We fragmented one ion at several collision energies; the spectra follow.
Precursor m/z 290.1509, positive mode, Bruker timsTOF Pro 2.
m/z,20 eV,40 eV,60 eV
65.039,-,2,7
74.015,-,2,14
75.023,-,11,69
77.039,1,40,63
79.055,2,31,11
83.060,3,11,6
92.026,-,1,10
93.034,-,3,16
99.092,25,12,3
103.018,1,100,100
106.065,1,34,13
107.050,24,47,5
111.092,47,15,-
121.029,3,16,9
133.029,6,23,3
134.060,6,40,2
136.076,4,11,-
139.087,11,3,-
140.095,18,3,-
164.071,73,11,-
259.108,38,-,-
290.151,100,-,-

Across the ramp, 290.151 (C15H20N3O3+) is the base peak at the low end and 103.018 (C7H3O+) at the high end.
1. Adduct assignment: [M+H]+
2. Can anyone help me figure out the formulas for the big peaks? 259.108 C14H15N2O3+, 164.071 C9H10NO2+, 140.095 C7H12N2O+, 139.087 C7H11N2O+, 136.076 C8H10NO+, 134.060 C8H8NO+, 133.029 C8H5O2+, 121.029 C7H5O2+
3. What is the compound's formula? C15H19N3O3
4. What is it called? 4-[(3-butyl-1,2,4-oxadiazol-5-yl)methoxy]-N-methylbenzamide
5. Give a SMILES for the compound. CCCCc1noc(COc2ccc(C(=O)NC)cc2)n1
